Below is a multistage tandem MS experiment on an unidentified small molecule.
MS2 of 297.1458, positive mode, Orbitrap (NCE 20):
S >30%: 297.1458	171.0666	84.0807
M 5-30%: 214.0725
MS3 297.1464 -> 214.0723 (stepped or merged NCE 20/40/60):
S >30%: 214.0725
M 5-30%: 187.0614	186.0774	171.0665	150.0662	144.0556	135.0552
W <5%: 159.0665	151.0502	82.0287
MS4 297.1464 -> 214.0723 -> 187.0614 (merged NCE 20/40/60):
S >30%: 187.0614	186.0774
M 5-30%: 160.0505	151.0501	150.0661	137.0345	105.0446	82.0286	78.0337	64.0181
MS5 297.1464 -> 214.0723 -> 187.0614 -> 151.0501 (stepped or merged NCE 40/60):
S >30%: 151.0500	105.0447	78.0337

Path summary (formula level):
C15H17N6O+ -(C5H9N)-> C10H8N5O+ -(CHN)-> C9H7N4O+
{"adduct": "[M+H]+", "formula": "C15H16N6O", "smiles": "c1(-c2ccnc(-n3ccnc3)c2)noc(C2CCCN2C)n1"}
